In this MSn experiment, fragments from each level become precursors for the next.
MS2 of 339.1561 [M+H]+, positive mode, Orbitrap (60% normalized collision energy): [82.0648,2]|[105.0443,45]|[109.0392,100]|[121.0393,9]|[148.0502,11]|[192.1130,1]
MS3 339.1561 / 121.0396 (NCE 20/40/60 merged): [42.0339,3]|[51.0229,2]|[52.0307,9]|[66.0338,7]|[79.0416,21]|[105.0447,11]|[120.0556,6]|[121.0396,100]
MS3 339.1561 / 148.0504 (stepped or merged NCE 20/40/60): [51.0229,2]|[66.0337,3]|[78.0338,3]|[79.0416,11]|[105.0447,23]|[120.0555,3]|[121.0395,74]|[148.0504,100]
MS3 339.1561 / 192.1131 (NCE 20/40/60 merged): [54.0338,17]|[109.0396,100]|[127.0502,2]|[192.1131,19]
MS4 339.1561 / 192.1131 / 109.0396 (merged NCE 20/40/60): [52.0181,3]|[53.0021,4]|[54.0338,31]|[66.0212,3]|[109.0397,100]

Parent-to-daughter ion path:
C17H19N6O2+, minus C11H14N4O gives C6H5N2O+
C17H19N6O2+, minus C10H13N3O gives C7H6N3O+
C17H19N6O2+, minus C7H5N3O gives C10H14N3O+, minus C5H9N gives C5H5N2O+
1. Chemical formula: C17H18N6O2
2. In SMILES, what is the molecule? Cn1nccc1C(=O)N1CCCCC1c1nc(-c2ccncc2)no1
3. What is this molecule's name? 4-{5-[1-(1-METHYL-1H-PYRAZOLE-5-CARBONYL)PIPERIDIN-2-YL]-1,2,4-OXADIAZOL-3-YL}PYRIDINE
